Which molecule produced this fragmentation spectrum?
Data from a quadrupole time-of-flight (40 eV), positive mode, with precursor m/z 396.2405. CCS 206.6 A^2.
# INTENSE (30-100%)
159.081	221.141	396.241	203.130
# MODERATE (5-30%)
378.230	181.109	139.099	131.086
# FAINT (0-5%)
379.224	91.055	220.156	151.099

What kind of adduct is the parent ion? [M+H]+. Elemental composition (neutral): C22H29N5O2. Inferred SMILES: CN(C)c1cc(N2CC(O)CC2CNC(=O)c2ccc3c(c2)CCCC3)ncn1.
